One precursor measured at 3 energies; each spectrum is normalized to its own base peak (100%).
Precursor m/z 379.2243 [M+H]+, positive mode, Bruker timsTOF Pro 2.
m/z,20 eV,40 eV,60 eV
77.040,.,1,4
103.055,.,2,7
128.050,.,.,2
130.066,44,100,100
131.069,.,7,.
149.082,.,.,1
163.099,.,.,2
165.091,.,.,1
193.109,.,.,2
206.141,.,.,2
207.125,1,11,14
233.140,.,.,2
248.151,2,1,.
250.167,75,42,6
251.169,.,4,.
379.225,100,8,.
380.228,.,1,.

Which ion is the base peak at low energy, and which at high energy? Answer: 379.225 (C21H27N6O+) and 130.066 (C9H8N+), respectively.
Fragmentation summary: 250.167 C12H20N5O+, 207.125 C10H15N4O+, 130.066 C9H8N+. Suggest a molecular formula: C21H26N6O. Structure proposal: c1cc(CN2CCN(c3cc(N4CCOCC4)ncn3)CC2)c2cc[nH]c2c1.
